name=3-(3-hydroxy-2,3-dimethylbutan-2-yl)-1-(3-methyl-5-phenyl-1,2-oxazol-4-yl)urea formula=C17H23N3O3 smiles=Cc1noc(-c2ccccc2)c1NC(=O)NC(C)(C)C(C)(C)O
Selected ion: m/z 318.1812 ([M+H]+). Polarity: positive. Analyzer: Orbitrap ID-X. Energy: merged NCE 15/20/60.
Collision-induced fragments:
300.1708 999
100.1118 350
134.0597 288
55.0540 263
106.0647 249
83.0852 222
218.0925 157
105.0332 148
147.0800 68
79.0538 64
318.1810 55
130.0647 39
206.0723 34
177.0658 29
85.0882 28
189.0456 23
